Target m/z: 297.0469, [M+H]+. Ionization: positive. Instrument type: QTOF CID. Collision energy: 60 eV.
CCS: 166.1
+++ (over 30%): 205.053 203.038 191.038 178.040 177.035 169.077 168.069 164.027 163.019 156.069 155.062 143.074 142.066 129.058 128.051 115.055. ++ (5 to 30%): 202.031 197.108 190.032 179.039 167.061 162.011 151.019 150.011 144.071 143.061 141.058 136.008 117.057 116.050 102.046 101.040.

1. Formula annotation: C13H13ClN2O2S
2. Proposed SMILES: O=S1(=O)CCN(c2ccnc3ccc(Cl)cc23)CC1
